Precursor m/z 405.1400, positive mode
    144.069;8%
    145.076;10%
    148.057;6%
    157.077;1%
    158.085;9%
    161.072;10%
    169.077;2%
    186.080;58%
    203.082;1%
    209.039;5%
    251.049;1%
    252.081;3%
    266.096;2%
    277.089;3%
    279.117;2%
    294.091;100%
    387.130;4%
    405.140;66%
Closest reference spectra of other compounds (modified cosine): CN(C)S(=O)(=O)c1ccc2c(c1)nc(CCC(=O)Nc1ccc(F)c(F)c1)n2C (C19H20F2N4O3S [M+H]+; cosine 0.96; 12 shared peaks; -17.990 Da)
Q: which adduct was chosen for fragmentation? [M+H]+
So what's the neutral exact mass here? 404.1318
What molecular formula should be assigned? C19H21FN4O3S
Annotated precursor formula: C19H22FN4O3S+
For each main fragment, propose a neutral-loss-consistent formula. 387.130 C19H20FN4O2S+, 294.091 C13H16N3O3S+, 148.057 C9H7FN+, 145.076 C9H9N2+
Parent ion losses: H2O (water) to 387.130
What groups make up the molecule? amide; sulfonamide; benzene ring; imidazole; aryl fluoride
Enter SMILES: CN(C)S(=O)(=O)c1ccc2c(c1)nc(CCC(=O)Nc1ccc(F)cc1)n2C
Which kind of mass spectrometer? Bruker timsTOF Pro 2
Collision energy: 20/40/60 eV combined
Collision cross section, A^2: 203.1
